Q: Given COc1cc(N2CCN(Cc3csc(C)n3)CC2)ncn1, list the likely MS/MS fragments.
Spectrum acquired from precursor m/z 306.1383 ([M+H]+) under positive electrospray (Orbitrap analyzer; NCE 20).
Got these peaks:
112.0217:10% = C5H6NS+
152.0819:98% = C7H10N3O+
178.0978:5% = C9H12N3O+
193.1086:3% = C9H13N4O+
263.0962:3% = C12H15N4OS+
306.1385:100% = C14H20N5OS+
